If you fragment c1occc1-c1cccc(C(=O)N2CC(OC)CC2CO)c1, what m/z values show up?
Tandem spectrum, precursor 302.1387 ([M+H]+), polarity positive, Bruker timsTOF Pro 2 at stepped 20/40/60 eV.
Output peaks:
mz <- c(302.139, 284.128, 171.045, 143.050, 115.055, 114.092, 89.039, 82.066)
intensity <- c(20, 7, 100, 25, 100, 34, 4, 6)
CCS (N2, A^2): 173.6
